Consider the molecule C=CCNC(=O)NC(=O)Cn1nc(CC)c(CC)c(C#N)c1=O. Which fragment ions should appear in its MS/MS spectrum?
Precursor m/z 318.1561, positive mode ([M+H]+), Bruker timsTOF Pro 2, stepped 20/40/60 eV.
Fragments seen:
SMALL PEAKS (below 5%): 91.0542; 145.0394; 172.0924; 219.0822
MID-SIZE PEAKS (5-30%): 78.0353; 106.0660; 107.0581; 119.0586; 122.0868 [C7H10N2+]; 147.0644; 162.0981; 162.1039 [C9H12N3+]; 172.0864
BIG PEAKS (above 30% of base peak): 190.0987 [C10H12N3O+]; 218.0940 [C11H12N3O2+]
CCS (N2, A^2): 248.7
